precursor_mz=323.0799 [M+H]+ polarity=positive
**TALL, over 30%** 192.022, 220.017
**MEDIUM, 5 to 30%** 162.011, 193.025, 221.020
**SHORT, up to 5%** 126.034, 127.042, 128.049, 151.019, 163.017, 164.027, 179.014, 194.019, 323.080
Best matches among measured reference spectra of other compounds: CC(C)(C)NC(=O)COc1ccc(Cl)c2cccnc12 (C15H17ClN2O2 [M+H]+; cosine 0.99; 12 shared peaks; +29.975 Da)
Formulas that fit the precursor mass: C15H15ClN2O4 (+1.8 ppm), C10H15ClF4N2O3 (+5.9 ppm), C16H16ClFN2S (+6.0 ppm), C9H13F2N6O3P (-8.9 ppm); 86 CHNOPSFCl formulas within 10 ppm
Assigned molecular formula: C15H15ClN2O4
Key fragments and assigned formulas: 220.017 C11H7ClNO2+; 192.022 C10H7ClNO+; 162.011 C9H5ClN+; 127.042 C9H5N+; 126.034 C9H4N+
Write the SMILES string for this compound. CCC(NC(=O)COc1ccc(Cl)c2cccnc12)C(=O)O
Instrument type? Bruker timsTOF Pro 2
Which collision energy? 20/40/60 eV combined
Collision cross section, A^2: 172.8
